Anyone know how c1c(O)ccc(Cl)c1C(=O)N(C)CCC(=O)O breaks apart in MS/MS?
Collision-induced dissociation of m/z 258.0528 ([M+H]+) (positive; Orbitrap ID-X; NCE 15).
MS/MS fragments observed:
strong (>30%): 154.9891 [C7H4ClO2+] 240.0421 [C11H11ClNO3+] 198.0314 [C9H9ClNO2+]
medium (5-30%): 258.0528 [C11H13ClNO4+]
weak (<5%): 44.0493 [C2H6N+] 141.0098 [C7H6ClO+]
